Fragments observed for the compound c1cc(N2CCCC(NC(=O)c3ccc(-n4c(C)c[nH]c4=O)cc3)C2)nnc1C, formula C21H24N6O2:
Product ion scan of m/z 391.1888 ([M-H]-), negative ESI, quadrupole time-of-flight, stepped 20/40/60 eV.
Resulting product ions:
strong (>30%): 391.1891 [C21H23N6O2-]
medium (5-30%): 173.0715 [C10H9N2O-]
CCS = 219.8
